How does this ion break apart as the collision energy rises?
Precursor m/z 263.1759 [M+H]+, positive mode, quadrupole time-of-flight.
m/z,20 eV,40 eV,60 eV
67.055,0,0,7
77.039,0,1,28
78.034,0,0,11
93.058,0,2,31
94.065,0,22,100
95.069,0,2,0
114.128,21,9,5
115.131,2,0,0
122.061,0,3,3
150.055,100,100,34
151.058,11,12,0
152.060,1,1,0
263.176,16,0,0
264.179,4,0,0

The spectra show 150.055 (C8H8NO2+) as the strongest signal at low energy, with 94.065 (C6H8N+) taking its place at high energy.
fragments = 150.055 C8H8NO2+, 114.128 C7H16N+, 94.065 C6H8N+, 93.058 C6H7N+, 78.034 C5H4N+
formula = C15H22N2O2
smiles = Cc1cc(C)c(C(=O)N2CCCCCCC2)c(=O)[nH]1
